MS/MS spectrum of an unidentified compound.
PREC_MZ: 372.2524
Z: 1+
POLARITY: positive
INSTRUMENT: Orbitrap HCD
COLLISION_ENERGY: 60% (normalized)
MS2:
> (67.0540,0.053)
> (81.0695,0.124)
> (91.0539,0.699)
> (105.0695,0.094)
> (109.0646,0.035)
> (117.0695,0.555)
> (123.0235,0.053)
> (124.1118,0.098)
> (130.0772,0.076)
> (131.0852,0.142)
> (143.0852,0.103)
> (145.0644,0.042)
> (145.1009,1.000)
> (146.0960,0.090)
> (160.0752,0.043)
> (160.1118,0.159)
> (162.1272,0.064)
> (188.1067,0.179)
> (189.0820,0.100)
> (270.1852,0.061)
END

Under [M+H]+, neutral M equals 372.2524 - 1.0073 = 371.2451 Da.
Of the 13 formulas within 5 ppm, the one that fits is C23H33NO3 (-2.5 ppm, RDBE 8).
MS2 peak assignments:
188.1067 C12H14NO+, loss of C11H20O2
160.1118 C11H14N+, loss of C12H20O3
145.1009 C11H13+, loss of C12H21NO3
131.0852 C10H11+, loss of C13H23NO3
117.0695 C9H9+, loss of C14H25NO3
91.0539 C7H7+, loss of C16H27NO3; benzyl/tropylium
81.0695 C6H9+, loss of C17H25NO3
Correct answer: O=C(C1CCC(OCC2CCCO2)CC1)N1CCC(c2ccccc2)CC1 with formula C23H33NO3
Isomers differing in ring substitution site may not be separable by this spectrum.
